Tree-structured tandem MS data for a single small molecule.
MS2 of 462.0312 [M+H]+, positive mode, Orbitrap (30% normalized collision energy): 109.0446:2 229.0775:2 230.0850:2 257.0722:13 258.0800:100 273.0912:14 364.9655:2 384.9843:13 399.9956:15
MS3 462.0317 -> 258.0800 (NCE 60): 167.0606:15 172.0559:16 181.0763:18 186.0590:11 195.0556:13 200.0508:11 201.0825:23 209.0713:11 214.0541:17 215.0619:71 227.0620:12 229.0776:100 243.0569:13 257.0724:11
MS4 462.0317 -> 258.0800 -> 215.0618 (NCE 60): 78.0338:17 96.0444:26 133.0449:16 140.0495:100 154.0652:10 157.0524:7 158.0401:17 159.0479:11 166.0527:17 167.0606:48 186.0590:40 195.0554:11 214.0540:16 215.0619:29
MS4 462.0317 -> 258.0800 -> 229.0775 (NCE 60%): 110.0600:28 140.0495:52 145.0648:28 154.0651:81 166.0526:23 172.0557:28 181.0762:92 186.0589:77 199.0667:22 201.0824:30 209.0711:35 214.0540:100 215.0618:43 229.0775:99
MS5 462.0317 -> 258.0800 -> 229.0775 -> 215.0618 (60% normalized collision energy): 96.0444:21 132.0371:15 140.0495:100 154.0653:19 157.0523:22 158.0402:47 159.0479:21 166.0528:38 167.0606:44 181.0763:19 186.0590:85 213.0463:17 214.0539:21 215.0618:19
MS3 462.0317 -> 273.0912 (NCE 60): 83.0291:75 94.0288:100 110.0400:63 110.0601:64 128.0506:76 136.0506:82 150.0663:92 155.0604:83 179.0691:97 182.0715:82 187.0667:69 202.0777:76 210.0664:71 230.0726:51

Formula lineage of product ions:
C16H18FIN3O4+ -(C2H7INO2)-> C14H11FN2O2+ -(C2H3O)-> C12H8FN2O+
C16H18FIN3O4+ -(C2H7INO2)-> C14H11FN2O2+ -(CHO)-> C13H10FN2O+ -(CH2)-> C12H8FN2O+
1. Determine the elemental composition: C16H17FIN3O4
2. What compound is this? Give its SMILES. Cc1cc(C(=O)NOCCO)c(Nc2ccc(I)cc2F)n(C)c1=O
